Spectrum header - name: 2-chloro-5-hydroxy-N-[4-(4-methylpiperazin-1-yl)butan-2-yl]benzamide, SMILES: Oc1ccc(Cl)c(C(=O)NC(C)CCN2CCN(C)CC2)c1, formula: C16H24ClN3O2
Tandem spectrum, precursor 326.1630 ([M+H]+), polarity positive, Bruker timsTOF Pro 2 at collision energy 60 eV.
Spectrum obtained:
154.9903	1.00
126.9952	0.28
99.0001	0.18
72.9849	0.03
CCS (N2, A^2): 177.0
